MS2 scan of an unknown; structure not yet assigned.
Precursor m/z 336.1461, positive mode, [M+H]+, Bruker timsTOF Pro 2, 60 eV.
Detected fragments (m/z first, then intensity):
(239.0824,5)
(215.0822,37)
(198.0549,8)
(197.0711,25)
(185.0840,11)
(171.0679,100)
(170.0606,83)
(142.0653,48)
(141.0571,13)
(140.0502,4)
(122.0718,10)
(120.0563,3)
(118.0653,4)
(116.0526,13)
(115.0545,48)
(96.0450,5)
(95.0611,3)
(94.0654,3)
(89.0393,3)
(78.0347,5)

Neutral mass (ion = [M+H]+): 336.1461 - 1.0073 = 335.1388 Da.
There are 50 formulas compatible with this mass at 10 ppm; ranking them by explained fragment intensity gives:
C15H21N5O2S -8.3 ppm, 99%
C9H19FN9O2P +1.5 ppm, 97%
C18H17N5O2 +1.8 ppm, 97%
C15H18FN5O3 -1.6 ppm, 96%
C13H18ClN9 +4.3 ppm, 96%
Fragment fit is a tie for C18H17N5O2 and C15H21N5O2S. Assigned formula C18H17N5O2 (+1.8 ppm, RDBE 13).
Main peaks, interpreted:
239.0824 C14H11N2O2+, loss of C4H7N3
215.0822 C12H11N2O2+, loss of C6H7N3
198.0549 C12H8NO2+, loss of C6H10N4
197.0711 C12H9N2O+, loss of C6H9N3O
185.0840 C10H9N4+, loss of C8H9NO2
170.0606 C11H8NO+, loss of C7H10N4O
142.0653 C10H8N+, loss of C8H10N4O2
141.0571 C10H7N+, loss of C8H11N4O2
122.0718 C6H8N3+, loss of C12H10N2O2
Fragmentation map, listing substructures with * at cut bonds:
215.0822 *NC(=O)c1cccc(Oc2ccncc2)c1
198.0549 *C(=O)c1cccc(Oc2ccncc2)c1
170.0606 *c1cccc(Oc2ccncc2)c1
122.0718 *C1CCc2ncnn2C1
It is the C18H17N5O2 compound drawn as O=C(NC1CCc2ncnn2C1)c1cccc(Oc2ccncc2)c1.
